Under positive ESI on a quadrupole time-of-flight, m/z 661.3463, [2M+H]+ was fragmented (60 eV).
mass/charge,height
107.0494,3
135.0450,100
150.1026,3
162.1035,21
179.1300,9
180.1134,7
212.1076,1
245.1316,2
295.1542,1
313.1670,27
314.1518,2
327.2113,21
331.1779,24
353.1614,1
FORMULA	C17H22N4O3
SMILES	C(=O)(NCC1CC(c2nncn2C)CC1O)c1ccc(OC)cc1
NAME	N-{[(1R,2R,4S)-2-hydroxy-4-(4-methyl-4H-1,2,4-triazol-3-yl)cyclopentyl]methyl}-4-methoxybenzamide
